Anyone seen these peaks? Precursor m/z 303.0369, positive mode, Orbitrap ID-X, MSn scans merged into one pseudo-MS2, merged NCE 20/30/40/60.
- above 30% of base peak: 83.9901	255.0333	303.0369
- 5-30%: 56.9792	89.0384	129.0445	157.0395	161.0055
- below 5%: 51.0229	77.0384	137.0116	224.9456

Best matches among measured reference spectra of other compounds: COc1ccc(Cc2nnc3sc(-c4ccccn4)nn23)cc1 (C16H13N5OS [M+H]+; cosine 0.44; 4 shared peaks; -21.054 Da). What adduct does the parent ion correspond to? [M+H]+. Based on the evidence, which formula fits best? C13H10N4OS2. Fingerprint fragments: 77.0384 = phenyl. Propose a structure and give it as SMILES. CSCc1nnc2sc(-c3cc4ccccc4o3)nn12.
